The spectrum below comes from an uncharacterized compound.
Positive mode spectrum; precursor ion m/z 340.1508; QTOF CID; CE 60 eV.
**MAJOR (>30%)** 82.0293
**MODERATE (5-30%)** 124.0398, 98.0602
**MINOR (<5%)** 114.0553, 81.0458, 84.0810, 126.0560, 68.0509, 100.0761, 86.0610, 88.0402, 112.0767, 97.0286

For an [M+H]+ ion, the uncharged species has mass 340.1508 - 1.0073 = 339.1435 Da.
Elemental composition C15H21N3O6 (+1.4 ppm, RDBE 7), picked from 50 formulas within 10 ppm.
Major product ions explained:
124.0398 C6H6NO2+, loss of C9H16N2O4
114.0553 C5H8NO2+, loss of C10H14N2O4
98.0602 C5H8NO+, loss of C10H14N2O5
82.0293 C4H4NO+, loss of C11H18N2O5
81.0458 C4H5N2+, loss of C11H17NO6
Fragmentation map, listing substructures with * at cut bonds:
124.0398 *C(=O)c1c(C)noc1C
98.0602 *c1c(C)noc1C
Matched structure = 2-(N-{[4-(3,5-dimethyl-1,2-oxazole-4-carbonyl)morpholin-2-yl]methyl}acetamido)acetic acid, C15H21N3O6, CC(=O)N(CC(=O)O)CC1CN(C(=O)c2c(C)noc2C)CCO1
